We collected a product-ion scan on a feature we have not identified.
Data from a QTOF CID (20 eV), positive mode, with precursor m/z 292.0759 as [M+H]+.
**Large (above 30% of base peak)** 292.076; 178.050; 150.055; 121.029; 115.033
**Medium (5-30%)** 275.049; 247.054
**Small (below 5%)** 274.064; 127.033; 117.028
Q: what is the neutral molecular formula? C13H13N3O3S
Predicted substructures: amide, benzene ring, thiazole
Enter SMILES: O=C(N)COc1ccccc1C(=O)Nc1nc(C)cs1
